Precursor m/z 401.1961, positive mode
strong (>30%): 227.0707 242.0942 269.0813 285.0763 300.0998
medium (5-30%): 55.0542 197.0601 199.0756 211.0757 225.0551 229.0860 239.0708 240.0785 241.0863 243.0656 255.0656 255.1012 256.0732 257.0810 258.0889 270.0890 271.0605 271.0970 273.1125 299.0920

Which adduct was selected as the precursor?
[M+H]+
Anyone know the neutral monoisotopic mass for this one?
400.1886
What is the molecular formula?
C23H28O6
Which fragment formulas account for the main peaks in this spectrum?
285.0763 C16H13O5+, 269.0813 C16H13O4+, 242.0942 C15H14O3+
Assign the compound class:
Tannins / Hydrolyzable tannins
Biosynthetic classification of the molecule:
Shikimates and Phenylpropanoids > Lignans
Structure, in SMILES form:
COc1cc2c(c(OC)c1OC)-c1c(cc3c(c1OC)OCO3)CC(C)C(C)C2
In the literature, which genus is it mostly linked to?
Schisandra
MS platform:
Orbitrap ID-X
CE:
NCE 60
